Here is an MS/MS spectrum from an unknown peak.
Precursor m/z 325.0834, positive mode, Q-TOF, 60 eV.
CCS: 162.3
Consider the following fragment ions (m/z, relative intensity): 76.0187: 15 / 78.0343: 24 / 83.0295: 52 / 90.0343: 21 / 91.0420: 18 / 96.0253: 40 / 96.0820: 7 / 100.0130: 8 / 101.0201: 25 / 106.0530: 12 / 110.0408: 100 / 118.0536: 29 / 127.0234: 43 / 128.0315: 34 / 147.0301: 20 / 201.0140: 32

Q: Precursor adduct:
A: [M+H]+
Q: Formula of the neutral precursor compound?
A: C12H15F3N2O3S
Q: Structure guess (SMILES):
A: FC(F)(F)c1ncccc1S(=O)(=O)N(C)CC1(O)CCC1
Q: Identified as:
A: N-[(1-hydroxycyclobutyl)methyl]-N-methyl-2-(trifluoromethyl)pyridine-3-sulfonamide
